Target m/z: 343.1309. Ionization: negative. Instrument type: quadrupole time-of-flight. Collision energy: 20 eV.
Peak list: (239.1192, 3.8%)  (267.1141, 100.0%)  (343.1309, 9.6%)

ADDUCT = [M-H]-
NEUTRAL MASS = 344.1372
FORMULA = C18H20N2O5
FRAGMENTS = 267.1141 C16H15N2O2-, 239.1192 C15H15N2O-
NAME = 2-(methoxymethyl)-1-[5-(4-methylphenyl)-1,3-oxazole-4-carbonyl]pyrrolidine-2-carboxylic acid
SMILES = COCC1(C(=O)O)CCCN1C(=O)c1ncoc1-c1ccc(C)cc1
